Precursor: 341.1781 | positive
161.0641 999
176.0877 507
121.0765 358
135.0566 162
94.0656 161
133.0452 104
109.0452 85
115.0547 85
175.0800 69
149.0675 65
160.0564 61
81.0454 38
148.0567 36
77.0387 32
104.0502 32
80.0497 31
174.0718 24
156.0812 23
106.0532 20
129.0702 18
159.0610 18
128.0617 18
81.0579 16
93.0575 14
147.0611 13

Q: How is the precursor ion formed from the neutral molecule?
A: [M+H]+
Q: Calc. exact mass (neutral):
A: 340.1699
Q: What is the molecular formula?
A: C19H21FN4O
Q: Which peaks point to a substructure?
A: 109.0452 = fluorobenzyl, 77.0387 = phenyl
Q: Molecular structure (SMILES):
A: Cn1cc(CCNC(=O)C2CCc3cn[nH]c3C2)c2ccc(F)cc21
Q: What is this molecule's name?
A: N-[2-(6-fluoro-1-methyl-1H-indol-3-yl)ethyl]-4,5,6,7-tetrahydro-1H-indazole-6-carboxamide
Q: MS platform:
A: Bruker timsTOF Pro 2
Q: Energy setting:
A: 60 eV
Q: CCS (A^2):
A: 171.9
